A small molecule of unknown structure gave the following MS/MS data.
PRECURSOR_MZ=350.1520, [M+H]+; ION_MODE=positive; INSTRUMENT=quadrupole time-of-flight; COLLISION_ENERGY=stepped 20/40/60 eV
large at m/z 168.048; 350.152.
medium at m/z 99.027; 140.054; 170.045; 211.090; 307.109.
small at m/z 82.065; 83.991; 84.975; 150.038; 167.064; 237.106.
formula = C15H22F3N3OS
groups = amide; tertiary amine; piperazine; thiazole; trifluoromethyl
smiles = C1CN(C(=O)c2csc(CC(C)C)n2)CCN1C(C)C(F)(F)F
